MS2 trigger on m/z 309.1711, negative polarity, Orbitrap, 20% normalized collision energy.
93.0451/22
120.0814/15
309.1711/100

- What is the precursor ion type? [M-H]-
- Which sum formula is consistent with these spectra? C18H22N4O
- The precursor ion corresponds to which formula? C18H21N4O-
- Proposed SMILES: Cc1ccc(NC(=O)N(C)C2CN(c3ccccn3)C2)cc1C
